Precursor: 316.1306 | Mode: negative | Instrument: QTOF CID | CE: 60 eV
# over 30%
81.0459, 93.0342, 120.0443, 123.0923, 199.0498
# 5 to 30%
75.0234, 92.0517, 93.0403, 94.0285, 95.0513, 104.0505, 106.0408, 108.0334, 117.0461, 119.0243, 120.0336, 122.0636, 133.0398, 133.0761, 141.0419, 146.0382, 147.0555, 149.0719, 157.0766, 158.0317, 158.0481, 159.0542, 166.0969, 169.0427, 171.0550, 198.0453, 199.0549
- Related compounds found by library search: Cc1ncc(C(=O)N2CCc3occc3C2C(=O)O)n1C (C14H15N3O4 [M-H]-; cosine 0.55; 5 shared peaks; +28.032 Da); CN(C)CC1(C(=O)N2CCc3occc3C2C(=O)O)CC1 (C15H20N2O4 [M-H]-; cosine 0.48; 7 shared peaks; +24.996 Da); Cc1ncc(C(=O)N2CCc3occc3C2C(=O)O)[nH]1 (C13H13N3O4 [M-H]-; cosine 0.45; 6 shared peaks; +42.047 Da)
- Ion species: [M-H]-
- Formula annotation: C16H19N3O4
- Assign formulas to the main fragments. 133.0398 C7H5N2O-, 123.0923 C7H11N2-, 120.0443 C7H6NO-, 93.0342 C6H5O-, 81.0459 C4H5N2-
- Molecular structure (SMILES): CCCn1ncc(C(=O)N2CCc3occc3C2C(=O)O)c1C
